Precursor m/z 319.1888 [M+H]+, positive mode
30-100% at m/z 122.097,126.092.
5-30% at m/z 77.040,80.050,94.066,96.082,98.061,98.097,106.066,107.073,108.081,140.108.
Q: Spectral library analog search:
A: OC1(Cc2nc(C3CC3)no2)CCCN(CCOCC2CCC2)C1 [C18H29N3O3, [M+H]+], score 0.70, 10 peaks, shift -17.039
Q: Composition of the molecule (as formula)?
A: C15H22N6O2
Q: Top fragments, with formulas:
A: 140.108 C8H14NO+, 126.092 C7H12NO+, 122.097 C8H12N+, 108.081 C7H10N+, 98.097 C6H12N+, 96.082 C6H10N+, 94.066 C6H8N+, 80.050 C5H6N+
Q: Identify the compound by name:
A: 3-[(3-cyclopropyl-1,2,4-oxadiazol-5-yl)methyl]-1-[2-(1H-1,2,4-triazol-1-yl)ethyl]piperidin-3-ol
Q: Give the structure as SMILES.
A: OC1(Cc2nc(C3CC3)no2)CCCN(CCn2cncn2)C1
Q: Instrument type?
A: Bruker timsTOF Pro 2
Q: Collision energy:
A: 60 eV
